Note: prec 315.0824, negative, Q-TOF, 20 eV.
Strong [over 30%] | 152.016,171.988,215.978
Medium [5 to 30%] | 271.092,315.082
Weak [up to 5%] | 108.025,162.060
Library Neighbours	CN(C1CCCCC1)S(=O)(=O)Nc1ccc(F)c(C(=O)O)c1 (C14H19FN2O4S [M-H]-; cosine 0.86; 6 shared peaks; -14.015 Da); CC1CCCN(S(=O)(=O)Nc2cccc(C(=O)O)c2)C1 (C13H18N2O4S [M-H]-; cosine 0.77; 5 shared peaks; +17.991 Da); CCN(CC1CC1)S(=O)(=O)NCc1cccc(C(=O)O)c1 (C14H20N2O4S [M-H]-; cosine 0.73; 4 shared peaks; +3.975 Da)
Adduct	[M-H]-
Formula	C13H17FN2O4S
Name	2-fluoro-5-{[(4-methylpiperidin-1-yl)sulfonyl]amino}benzoic acid
Smiles	CC1CCN(S(=O)(=O)Nc2ccc(F)c(C(=O)O)c2)CC1
